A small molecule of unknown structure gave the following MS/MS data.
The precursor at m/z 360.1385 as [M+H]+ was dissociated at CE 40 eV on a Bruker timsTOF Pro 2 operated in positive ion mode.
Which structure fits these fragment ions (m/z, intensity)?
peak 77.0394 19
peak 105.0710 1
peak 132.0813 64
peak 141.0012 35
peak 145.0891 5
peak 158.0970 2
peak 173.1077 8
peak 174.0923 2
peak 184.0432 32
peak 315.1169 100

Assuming [M+H]+, what neutral mass results? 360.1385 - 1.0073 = 359.1312 Da.
Accurate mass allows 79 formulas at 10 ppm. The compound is C18H21N3O3S (+2.4 ppm, 10 rings plus double bonds).
Fragment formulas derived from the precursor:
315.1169 C17H19N2O2S+, loss of formamide (or NH3 + CO) (CH3NO)
184.0432 C8H10NO2S+, loss of C10H12N2O
173.1077 C11H13N2+, loss of C7H9NO3S
145.0891 C10H11N+, loss of C8H11N2O3S
141.0012 C6H5O2S+, loss of C12H17N3O
132.0813 C9H10N+, loss of C9H12N2O3S
77.0394 C6H5+, loss of C12H17N3O3S; phenyl
Substructure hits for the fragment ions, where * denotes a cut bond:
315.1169 *C1c2ccccc2CCN1CCNS(=O)(=O)c1ccccc1
184.0432 *CCNS(=O)(=O)c1ccccc1
173.1077 *NCCN1CCc2ccccc2C1*
145.0891 *CN1CCc2ccccc2C1*
This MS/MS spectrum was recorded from NC(=O)C1c2ccccc2CCN1CCNS(=O)(=O)c1ccccc1, which has the formula C18H21N3O3S.
Because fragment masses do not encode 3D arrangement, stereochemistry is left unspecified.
